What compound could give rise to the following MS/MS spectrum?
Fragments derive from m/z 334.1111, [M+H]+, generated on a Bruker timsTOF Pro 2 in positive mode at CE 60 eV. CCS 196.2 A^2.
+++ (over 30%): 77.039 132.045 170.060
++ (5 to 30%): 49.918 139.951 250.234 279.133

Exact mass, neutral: 333.1035
Precursor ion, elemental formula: C17H20NO4S+
Exercise: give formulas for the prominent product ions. 170.060 C11H8NO+, 132.045 C8H6NO+, 77.039 C6H5+
Note: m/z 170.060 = C11H8NO+
Loss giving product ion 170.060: C6H12O3S
Which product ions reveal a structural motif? 77.039 = phenyl
Deduce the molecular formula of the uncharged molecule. C17H19NO4S
How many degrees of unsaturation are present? 9
Moieties: amide; benzene ring; furan
Candidate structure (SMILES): CS(=O)(=O)c1ccc(C(=O)N2c3ccccc3CCC2CC)o1
